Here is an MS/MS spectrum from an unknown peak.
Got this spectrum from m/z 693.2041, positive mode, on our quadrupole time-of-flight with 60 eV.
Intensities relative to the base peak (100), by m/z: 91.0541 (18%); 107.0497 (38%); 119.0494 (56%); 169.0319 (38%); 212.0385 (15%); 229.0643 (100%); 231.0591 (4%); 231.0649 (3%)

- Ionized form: [2M+H]+
- Formula: C17H18N2O4S
- Which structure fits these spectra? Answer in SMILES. CS(=O)(=O)c1ccc(CNC(=O)NC2COc3ccccc32)cc1
